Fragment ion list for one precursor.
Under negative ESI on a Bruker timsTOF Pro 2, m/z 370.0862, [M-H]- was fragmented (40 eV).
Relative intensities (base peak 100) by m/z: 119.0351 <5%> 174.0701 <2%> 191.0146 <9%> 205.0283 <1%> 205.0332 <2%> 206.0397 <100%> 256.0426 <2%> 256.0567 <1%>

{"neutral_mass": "371.0940", "precursor_ion": "C18H16N3O4S-", "fragments": "206.0397 C9H8N3OS-", "formula": "C18H17N3O4S", "rdbe": "12", "groups": "lactone; methoxy; thioether; benzene ring; furan", "smiles": "COc1cccc(-c2nnc(SC3CCOC3=O)n2Cc2ccco2)c1", "name": "3-({4-[(furan-2-yl)methyl]-5-(3-methoxyphenyl)-4H-1,2,4-triazol-3-yl}sulfanyl)oxolan-2-one"}
